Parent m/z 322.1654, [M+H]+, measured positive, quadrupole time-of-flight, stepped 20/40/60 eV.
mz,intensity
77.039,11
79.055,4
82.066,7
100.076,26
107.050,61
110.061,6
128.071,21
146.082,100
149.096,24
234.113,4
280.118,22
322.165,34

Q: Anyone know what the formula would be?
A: C17H23NO5
Q: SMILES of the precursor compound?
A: CC(C)Oc1cccc(CC(=O)N2CCCC(O)(C(=O)O)C2)c1
